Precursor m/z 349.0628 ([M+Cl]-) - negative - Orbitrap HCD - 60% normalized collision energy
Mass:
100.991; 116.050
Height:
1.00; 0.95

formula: C16H15ClN4O
precursor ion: C16H15Cl2N4O-
fragments: 116.050 C8H6N-; 100.991 C3H2ClN2-
smiles: O=C(c1cc2ccccc2[nH]1)N1CC(Cn2cc(Cl)cn2)C1
